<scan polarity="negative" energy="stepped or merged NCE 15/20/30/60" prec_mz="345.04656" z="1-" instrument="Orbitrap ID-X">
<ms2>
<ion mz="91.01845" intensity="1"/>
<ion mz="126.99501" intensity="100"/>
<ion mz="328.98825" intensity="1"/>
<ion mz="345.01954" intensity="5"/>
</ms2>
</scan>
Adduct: [M-H]-
Formula: C17H15ClN2O2S
Smiles: O=C(COc1ccccc1Cl)NC(=S)N1CCc2ccccc21
Name: 2-(2-chlorophenoxy)-N-(2,3-dihydro-1H-indol-1-ylcarbonothioyl)acetamide
